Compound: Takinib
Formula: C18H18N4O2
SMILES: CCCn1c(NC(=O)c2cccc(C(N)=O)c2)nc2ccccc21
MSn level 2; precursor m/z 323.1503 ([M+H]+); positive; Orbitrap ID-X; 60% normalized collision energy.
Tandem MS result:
{65.038, 6}
{75.023, 3}
{92.049, 46}
{93.033, 5}
{103.018, 14}
{110.060, 4}
{111.044, 6}
{120.044, 31}
{135.055, 3}
{138.055, 15}
{148.039, 100}
